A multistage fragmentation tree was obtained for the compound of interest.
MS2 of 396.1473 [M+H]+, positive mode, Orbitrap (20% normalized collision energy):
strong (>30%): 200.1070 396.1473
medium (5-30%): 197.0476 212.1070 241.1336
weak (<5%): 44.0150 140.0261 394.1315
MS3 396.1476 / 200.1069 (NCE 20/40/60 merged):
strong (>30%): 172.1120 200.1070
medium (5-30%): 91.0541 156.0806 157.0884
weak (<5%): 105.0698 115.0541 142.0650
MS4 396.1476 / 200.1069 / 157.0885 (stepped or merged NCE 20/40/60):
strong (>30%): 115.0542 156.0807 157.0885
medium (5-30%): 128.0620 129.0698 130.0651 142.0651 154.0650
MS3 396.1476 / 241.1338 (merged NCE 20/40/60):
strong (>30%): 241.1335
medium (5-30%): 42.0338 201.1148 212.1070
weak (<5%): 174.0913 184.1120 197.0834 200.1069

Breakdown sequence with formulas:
C22H23ClN3O2+, minus C9H9ClN2O gives C13H14NO+, minus C2H3O gives C11H11N+
C22H23ClN3O2+, minus C7H6ClNO gives C15H17N2O+
FORMULA	C22H22ClN3O2
SMILES	Cc1ccc2c(c1)c(=O)c1c(n2C)CCN(CC(=O)Nc2ccccc2Cl)C1
NAME	N-(2-CHLOROPHENYL)-2-{5,8-DIMETHYL-10-OXO-1H,2H,3H,4H,5H,10H-BENZO[B]1,6-NAPHTHYRIDIN-2-YL}ACETAMIDE
